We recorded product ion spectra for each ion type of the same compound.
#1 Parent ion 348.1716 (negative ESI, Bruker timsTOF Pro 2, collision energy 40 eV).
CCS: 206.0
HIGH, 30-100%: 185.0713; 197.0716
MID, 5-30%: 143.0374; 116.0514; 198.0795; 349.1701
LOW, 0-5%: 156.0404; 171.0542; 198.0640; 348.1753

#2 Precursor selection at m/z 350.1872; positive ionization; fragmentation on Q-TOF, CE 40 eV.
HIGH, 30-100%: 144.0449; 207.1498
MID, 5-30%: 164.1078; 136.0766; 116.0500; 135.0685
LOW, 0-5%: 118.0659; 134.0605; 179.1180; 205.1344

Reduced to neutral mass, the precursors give 349.1789 from 348.1716 as [M-H]-, 349.1799 from 350.1872 as [M+H]+.
{"formula": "C21H23N3O2", "fragments": "from the [M-H]- precursor, 198.0795 C12H10N2O-; 197.0716 C12H9N2O-; 185.0713 C11H9N2O-; 143.0374 C9H5NO-; 116.0514 C8H6N-", "smiles": "CCOc1ccccc1N1CCN(C(=O)c2c[nH]c3ccccc23)CC1"}
